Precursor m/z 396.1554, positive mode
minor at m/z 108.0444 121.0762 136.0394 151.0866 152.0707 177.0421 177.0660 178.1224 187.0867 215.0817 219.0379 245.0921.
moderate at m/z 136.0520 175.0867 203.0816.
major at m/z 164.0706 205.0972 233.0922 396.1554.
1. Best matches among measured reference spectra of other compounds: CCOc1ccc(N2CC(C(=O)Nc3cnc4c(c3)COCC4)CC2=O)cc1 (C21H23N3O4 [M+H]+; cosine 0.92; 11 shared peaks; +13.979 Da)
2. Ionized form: [M+H]+
3. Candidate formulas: C21H21N3O5 (0.0 ppm), C11H25ClF3N7OS (-0.2 ppm), C13H23ClFN7O4 (-0.7 ppm), C19H26NO6P (-4.2 ppm); 61 CHNOPSFCl formulas within 5 ppm
4. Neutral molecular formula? C21H21N3O5
5. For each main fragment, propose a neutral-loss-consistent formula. 233.0922 C12H13N2O3+; 205.0972 C11H13N2O2+; 164.0706 C9H10NO2+
6. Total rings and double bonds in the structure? 13
7. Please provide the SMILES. O=C(Nc1cnc2c(c1)COCC2)C1CC(=O)N(c2ccc3c(c2)OCCO3)C1
8. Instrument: Orbitrap ID-X
9. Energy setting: stepped or merged NCE 20/30/60
